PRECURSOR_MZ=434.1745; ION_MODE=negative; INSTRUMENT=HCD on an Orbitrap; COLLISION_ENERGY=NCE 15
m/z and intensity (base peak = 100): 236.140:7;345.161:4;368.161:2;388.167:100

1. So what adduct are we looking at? [M+HCOO]-
2. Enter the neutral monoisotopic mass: 389.1762
3. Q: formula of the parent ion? C18H26F2N3O7-
4. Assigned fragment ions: 236.140 C12H18N3O2-
5. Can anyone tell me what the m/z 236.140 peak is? C12H18N3O2-
6. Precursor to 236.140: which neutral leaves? C6H8F2O5
7. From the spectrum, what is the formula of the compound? C17H25F2N3O5
8. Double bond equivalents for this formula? 6
9. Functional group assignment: amide; alcohol; pyrimidine
10. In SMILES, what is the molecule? CCCC(CCC)C(=O)Nc1ccn(C2OC(CO)C(O)C2(F)F)c(=O)n1
